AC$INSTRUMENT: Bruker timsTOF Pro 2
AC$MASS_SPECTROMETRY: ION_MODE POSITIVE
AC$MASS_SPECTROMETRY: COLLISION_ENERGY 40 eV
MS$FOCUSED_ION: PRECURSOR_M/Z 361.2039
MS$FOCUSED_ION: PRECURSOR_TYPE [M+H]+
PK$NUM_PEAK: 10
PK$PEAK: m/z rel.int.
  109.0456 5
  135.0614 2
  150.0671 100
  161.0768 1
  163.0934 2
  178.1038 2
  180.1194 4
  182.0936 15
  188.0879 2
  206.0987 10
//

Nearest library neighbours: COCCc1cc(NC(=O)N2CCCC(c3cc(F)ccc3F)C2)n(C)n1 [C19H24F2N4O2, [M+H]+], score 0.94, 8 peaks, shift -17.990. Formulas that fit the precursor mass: C12H25FN10S (-0.6 ppm), C21H29ClN2O (-0.6 ppm), C19H25FN4O2 (+1.3 ppm), C12H30FN4O5P (+7.9 ppm), C21H28O5 (+8.2 ppm); 52 CHNOPSFCl formulas within 10 ppm. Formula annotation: C19H25FN4O2. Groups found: methoxy, urea, benzene ring, pyrrolidine, pyrazole, aryl fluoride. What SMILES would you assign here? c1c(F)cccc1CC1CCCN1C(=O)Nc1cc(CCOC)nn1C.
